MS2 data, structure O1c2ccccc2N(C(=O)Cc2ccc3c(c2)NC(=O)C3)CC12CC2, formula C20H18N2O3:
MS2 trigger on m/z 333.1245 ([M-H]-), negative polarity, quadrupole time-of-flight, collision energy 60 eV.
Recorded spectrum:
262.072, Intensität 10
172.040, Intensität 11
160.077, Intensität 59
158.063, Intensität 8
145.053, Intensität 59
144.046, Intensität 52
134.027, Intensität 27
132.046, Intensität 100
131.037, Intensität 25
130.067, Intensität 15
120.045, Intensität 19
118.066, Intensität 10
118.030, Intensität 55
102.036, Intensität 7
93.035, Intensität 16
77.041, Intensität 8
